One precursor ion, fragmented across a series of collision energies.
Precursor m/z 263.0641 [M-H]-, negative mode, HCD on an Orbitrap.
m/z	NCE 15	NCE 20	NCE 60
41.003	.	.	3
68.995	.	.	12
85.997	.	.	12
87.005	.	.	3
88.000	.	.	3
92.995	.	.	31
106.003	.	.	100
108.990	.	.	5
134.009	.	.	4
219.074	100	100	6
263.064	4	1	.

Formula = C10H11F3N2O3
Smiles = O=C(O)c1cnn(C2CCCOC2)c1C(F)(F)F
